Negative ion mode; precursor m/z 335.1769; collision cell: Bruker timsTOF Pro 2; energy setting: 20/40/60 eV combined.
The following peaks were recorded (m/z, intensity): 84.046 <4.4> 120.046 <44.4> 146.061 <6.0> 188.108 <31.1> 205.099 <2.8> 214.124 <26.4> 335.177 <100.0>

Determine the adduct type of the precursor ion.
[M-H]-
Monoisotopic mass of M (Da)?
336.1838
Give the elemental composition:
C21H24N2O2
Can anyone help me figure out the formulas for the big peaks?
214.124 C14H16NO-; 188.108 C12H14NO-; 120.046 C7H6NO-
SMILES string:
CC(CC(=O)NC1CCCc2ccccc21)NC(=O)c1ccccc1
